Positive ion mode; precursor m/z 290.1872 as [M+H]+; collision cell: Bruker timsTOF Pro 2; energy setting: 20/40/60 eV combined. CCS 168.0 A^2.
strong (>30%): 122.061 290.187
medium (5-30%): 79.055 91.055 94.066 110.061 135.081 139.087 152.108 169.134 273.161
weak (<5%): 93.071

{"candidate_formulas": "C14H28NO3P (-2.6 ppm), C16H23N3O2 (+3.1 ppm), C15H28ClNO2 (-3.2 ppm), C11H24ClN7 (+6.1 ppm); 10 CHNOPSFCl formulas within 10 ppm", "formula": "C16H23N3O2", "precursor_ion": "C16H24N3O2+", "fragments": "139.087 C7H11N2O+, 122.061 C7H8NO+, 94.066 C6H8N+", "smiles": "Cc1c[nH]c(=O)c(CNC(=O)C2CC23CCC(N)CC3)c1", "name": "6-amino-N-[(5-methyl-2-oxo-1,2-dihydropyridin-3-yl)methyl]spiro[2.5]octane-1-carboxamide"}
